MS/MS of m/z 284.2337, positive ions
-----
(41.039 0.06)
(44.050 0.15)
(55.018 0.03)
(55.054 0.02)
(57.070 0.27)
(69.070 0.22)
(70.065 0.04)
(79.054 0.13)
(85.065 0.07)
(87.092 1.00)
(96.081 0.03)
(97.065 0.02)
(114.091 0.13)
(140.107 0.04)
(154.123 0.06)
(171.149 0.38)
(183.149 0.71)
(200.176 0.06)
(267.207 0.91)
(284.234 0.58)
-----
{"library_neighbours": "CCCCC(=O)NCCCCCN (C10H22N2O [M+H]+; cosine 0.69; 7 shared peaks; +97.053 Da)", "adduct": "[M+H]+", "formula": "C15H29N3O2", "fragments": "267.207 C15H27N2O2+, 183.149 C10H19N2O+, 171.149 C9H19N2O+, 114.091 C6H12NO+, 87.092 C4H11N2+, 69.070 C5H9+, 57.070 C4H9+, 44.050 C2H6N+", "neutral_losses": "H3N (ammonia) to 267.207", "smiles": "CC(C)CC(=O)N1CCN(C(=O)CCCCCN)CC1", "instrument": "Orbitrap ID-X, MSn scans merged into one pseudo-MS2", "collision_energy": "NCE 20/30/40/60 merged"}
